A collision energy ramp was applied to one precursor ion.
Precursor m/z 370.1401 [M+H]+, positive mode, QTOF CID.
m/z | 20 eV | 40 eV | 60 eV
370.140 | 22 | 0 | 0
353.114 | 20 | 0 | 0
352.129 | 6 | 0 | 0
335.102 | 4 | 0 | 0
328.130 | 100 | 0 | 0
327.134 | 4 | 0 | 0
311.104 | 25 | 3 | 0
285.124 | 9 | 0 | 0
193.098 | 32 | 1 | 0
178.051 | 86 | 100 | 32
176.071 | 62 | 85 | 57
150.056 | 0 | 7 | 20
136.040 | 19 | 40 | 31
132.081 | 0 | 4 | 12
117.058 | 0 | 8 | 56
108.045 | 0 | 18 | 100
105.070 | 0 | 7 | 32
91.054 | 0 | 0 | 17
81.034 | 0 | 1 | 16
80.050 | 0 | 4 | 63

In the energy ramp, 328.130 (C17H18N3O4+) starts as the base peak and 108.045 (C6H6NO+) ends as it.
fragments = 353.114 C19H17N2O5+, 328.130 C17H18N3O4+, 311.104 C17H15N2O4+, 193.098 C10H13N2O2+, 178.051 C9H8NO3+, 176.071 C10H10NO2+, 150.056 C8H8NO2+, 136.040 C7H6NO2+
formula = C19H19N3O5
smiles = c1(C(=O)NCc2cccc(N3CCOC3=O)c2)cc(NC(C)=O)ccc1O
